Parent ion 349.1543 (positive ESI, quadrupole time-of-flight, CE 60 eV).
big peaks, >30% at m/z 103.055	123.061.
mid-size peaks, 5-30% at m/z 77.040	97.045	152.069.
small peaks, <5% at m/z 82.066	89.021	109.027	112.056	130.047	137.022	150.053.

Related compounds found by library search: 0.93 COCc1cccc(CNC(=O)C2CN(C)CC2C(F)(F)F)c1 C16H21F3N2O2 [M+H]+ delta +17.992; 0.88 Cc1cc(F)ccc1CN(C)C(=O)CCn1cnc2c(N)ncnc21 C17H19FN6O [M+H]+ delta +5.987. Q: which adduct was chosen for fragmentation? [M+H]+. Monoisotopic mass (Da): 348.1461. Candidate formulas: C9H20F4N8S (+0.7 ppm), C16H20F4N2O2 (+2.7 ppm), C16H26FO5P (-9.1 ppm); 66 CHNOPSFCl formulas within 10 ppm. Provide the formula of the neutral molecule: C16H20F4N2O2. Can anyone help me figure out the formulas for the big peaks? 152.069 C6H9F3N+; 150.053 C6H7F3N+; 109.027 C4H4F3+; 97.045 C6H6F+. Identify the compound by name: (3S,4S)-N-{[4-fluoro-3-(methoxymethyl)phenyl]methyl}-1-methyl-4-(trifluoromethyl)pyrrolidine-3-carboxamide. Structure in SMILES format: O=C(NCc1ccc(F)c(COC)c1)C1CN(C)CC1C(F)(F)F.
